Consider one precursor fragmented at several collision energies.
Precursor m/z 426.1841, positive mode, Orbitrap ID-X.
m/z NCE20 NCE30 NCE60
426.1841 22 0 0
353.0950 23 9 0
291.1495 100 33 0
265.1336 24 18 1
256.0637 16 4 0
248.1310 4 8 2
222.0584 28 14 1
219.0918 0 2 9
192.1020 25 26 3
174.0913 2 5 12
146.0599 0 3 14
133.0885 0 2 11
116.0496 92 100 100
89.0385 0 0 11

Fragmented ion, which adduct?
[M+H]+
Assign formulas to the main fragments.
353.0950 C19H17N2O3S+; 222.0584 C11H12NO2S+; 174.0913 C11H12NO+; 146.0599 C9H8NO+; 133.0885 C9H11N+; 116.0496 C8H6N+; 89.0385 C7H5+
Determine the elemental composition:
C23H27N3O3S
Any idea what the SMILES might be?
CC(=O)N1CCCc2ccc(S(=O)(=O)N(Cc3ccc(C#N)cc3)CC(C)C)cc21
Best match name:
1-acetyl-N-[(4-cyanophenyl)methyl]-N-(2-methylpropyl)-1,2,3,4-tetrahydroquinoline-7-sulfonamide
